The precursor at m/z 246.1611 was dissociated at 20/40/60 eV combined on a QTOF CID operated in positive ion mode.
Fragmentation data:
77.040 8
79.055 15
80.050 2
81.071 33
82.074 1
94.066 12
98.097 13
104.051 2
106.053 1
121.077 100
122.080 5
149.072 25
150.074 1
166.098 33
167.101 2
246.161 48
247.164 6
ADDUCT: [M+H]+
NEUTRAL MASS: 245.1528
PRECURSOR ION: C14H20N3O+
FRAGMENTS: 166.098 C8H12N3O+; 149.072 C8H9N2O+; 121.077 C7H9N2+; 98.097 C6H12N+; 94.066 C6H8N+; 81.071 C6H9+; 79.055 C6H7+; 77.040 C6H5+
FORMULA: C14H19N3O
RDBE: 7
GROUPS: amide; pyrazole
NAME: N-{bicyclo[3.1.0]hexan-3-yl}-4,5,6,7-tetrahydro-1H-indazole-6-carboxamide
SMILES: O=C(NC1CC2CC2C1)C1CCc2cn[nH]c2C1
